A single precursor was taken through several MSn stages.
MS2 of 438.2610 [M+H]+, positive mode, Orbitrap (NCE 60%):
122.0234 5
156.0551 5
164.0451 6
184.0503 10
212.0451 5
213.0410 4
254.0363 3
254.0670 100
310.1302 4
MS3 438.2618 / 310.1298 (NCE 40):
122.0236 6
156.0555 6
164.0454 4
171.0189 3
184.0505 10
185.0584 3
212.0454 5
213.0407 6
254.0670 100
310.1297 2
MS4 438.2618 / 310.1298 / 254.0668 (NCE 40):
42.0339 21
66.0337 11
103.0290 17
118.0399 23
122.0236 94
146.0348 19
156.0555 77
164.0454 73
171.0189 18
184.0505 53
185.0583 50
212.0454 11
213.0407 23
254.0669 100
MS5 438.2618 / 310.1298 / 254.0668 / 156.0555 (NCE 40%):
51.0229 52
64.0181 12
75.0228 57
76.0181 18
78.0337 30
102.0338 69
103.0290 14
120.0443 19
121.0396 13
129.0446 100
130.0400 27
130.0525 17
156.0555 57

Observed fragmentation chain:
C23H32N7O2+, minus C7H16N2 gives C16H16N5O2+, minus C4H8 gives C12H8N5O2+, minus C3H2N2O2 gives C9H6N3+
formula	C23H31N7O2
smiles	CCCN1CCN(C(=O)c2cnn(-c3cc(-c4nc(C(C)(C)C)no4)ccn3)c2C)CC1
